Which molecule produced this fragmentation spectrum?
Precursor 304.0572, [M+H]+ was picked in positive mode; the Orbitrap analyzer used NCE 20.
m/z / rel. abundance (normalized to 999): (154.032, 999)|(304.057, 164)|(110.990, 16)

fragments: 154.032 C7H8NOS+
formula: C14H13N3OS2
rdbe: 10
smiles: O=C(NCCn1ccc(-c2ccsc2)n1)c1ccsc1
